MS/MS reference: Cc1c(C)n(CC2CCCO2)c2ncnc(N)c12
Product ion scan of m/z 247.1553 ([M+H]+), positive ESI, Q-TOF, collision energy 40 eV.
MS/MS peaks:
strong (>30%): 163.098 [C8H11N4+] 146.072 [C8H8N3+]
medium (5-30%): 247.156 [C13H19N4O+] 176.106 161.082 [C8H9N4+] 175.098 [C9H11N4+]
weak (<5%): 119.061 136.087 187.098 [C10H11N4+] 149.095 121.076
Collision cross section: 157.4
